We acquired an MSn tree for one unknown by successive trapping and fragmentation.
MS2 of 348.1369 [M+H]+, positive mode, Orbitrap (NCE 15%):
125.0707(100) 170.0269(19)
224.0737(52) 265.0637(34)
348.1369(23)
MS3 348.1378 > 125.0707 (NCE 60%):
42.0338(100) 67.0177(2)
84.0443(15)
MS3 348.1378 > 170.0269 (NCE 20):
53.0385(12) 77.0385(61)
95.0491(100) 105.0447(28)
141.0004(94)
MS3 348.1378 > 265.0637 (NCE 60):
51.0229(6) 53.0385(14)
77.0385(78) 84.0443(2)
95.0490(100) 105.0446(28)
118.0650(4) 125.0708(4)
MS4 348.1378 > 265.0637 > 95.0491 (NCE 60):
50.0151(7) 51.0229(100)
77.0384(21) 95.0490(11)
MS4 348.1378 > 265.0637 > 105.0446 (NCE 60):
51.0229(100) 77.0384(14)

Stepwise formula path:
C17H22N3O3S+ -(C11H13NO2S)-> C6H9N2O+
C17H22N3O3S+ -(C10H14N2O)-> C7H8NO2S+
Question: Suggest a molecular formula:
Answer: C17H21N3O3S
Question: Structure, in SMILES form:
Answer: Cc1cc(OC2CCN(S(=O)(=O)c3ccccc3)CC2)nc(C)n1
